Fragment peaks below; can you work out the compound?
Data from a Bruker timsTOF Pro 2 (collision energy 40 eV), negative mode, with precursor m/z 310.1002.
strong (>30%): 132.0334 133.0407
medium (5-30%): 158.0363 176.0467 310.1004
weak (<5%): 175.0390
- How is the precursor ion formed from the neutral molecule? [M-H]-
- Precursor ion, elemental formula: C17H13FN3O2-
- Which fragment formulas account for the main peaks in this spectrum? 176.0467 C8H6N3O2-, 158.0363 C8H4N3O-, 133.0407 C7H5N2O-, 132.0334 C7H4N2O-
- Neutral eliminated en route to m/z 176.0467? C9H7F
- Empirical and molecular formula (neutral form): C17H14FN3O2
- Ring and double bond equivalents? 12
- What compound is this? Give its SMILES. O=C(NC1CCc2ccc(F)cc21)c1ccc2[nH]c(=O)[nH]c2c1
